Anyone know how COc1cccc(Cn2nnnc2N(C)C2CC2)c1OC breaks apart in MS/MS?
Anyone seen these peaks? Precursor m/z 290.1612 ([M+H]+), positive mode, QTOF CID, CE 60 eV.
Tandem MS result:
abundant: 91.055 [C7H7+] / 135.045 [C8H7O2+] / 136.052
less abundant: 77.040 [C6H5+]
low abundance: 78.047 [C6H6+] / 105.034 [C7H5O+] / 106.042
